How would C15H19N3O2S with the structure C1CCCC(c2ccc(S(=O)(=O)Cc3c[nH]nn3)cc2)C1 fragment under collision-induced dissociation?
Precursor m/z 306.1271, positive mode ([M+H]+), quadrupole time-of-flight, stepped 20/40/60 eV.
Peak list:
**strong, above 30% of base peak** 207.085 [C12H15OS+], 225.095 [C12H17O2S+], 306.128 [C15H20N3O2S+]
**medium, 5-30%** 97.012 [C5H5S+], 125.006 [C6H5OS+], 139.022 [C7H7OS+]
**weak, below 5%** 83.049, 83.087 [C6H11+], 143.017 [C6H7O2S+]
Collision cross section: 184.0
